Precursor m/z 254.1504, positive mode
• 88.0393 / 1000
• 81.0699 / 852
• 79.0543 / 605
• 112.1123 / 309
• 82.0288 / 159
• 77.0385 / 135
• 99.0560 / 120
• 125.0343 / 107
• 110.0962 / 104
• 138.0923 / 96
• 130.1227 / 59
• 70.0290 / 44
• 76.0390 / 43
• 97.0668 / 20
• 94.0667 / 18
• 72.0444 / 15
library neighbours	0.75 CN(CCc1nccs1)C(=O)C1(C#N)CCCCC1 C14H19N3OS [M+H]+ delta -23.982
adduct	[M+H]+
candidate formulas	C12H19N3O3 (+1.9 ppm), C7H20ClN7O (+5.3 ppm), C11H24ClNO3 (-5.3 ppm), C12H19F4N (-8.8 ppm), C12H22ClF2N (+8.8 ppm); 9 CHNOPSFCl formulas within 10 ppm
formula	C12H19N3O3
groups	alcohol, urea
smiles	CN(CC1CCCC1O)C(=O)NCc1ccon1
instrument	Bruker timsTOF Pro 2
collision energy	40 eV
ccs	155.1
